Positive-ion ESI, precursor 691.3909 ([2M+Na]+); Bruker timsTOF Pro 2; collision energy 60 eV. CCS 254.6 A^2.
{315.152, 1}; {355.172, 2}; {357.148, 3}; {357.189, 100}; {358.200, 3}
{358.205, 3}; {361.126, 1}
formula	C17H26N4O3
